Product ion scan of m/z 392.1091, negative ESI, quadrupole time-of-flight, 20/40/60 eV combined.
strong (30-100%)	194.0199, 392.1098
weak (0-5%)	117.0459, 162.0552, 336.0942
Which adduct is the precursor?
[M-H]-
Mass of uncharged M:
393.1172
Anyone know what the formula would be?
C19H16FN7S
What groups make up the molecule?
thioether, benzene ring, aryl fluoride
Which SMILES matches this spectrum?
c1(SCc2nnnn2-c2ccccc2)nnc(-c2ccccc2F)n1CC=C
